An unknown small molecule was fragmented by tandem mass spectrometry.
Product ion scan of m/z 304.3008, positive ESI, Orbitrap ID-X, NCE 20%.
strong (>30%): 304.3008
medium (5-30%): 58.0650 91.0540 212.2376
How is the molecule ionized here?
[M]+
Predicted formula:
C21H38N+
So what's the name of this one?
Benzododecinium
Enter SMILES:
CCCCCCCCCCCC[N+](C)(C)Cc1ccccc1
